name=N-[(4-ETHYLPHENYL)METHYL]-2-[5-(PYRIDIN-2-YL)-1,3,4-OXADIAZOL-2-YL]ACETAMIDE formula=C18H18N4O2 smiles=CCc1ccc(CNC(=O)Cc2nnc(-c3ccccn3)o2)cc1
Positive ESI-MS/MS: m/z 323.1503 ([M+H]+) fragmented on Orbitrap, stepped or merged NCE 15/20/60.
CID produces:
```
323.150 13 (C18H19N4O2+)
205.072 3 (C9H9N4O2+)
119.085 100 (C9H11+)
117.070 11 (C9H9+)
104.062 3 (C8H8+)
91.054 31 (C7H7+)
79.054 2 (C6H7+)
```
